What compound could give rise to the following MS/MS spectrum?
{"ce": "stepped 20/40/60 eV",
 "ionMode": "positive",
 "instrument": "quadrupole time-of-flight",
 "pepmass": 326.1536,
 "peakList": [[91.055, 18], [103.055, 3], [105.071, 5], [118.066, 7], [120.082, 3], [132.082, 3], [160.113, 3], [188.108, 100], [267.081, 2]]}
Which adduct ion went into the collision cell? [M+H]+. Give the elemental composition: C15H23N3O3S. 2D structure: c1cc(CN2CCCC2=O)ccc1CNS(=O)(=O)N(C)CC.
